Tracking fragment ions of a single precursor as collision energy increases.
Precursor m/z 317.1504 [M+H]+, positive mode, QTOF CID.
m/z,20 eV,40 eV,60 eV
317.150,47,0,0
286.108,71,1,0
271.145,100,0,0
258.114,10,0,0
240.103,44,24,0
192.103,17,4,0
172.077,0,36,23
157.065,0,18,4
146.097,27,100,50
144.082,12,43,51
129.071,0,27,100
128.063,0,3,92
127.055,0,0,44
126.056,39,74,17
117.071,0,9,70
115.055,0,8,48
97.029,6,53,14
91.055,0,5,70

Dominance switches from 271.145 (C16H19N2O2+) to 129.071 (C10H9+) across the collision energy range.
1. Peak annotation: 286.108 C16H16NO4+; 271.145 C16H19N2O2+; 240.103 C15H14NO2+; 192.103 C11H14NO2+; 172.077 C11H10NO+; 157.065 C11H9O+; 146.097 C10H12N+; 144.082 C10H10N+
2. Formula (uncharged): C17H20N2O4
3. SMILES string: CNC(=O)C1(C(=O)N2CCC(C(=O)O)(c3ccccc3)C2)CC1
4. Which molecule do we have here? 1-[1-(methylcarbamoyl)cyclopropanecarbonyl]-3-phenylpyrrolidine-3-carboxylic acid
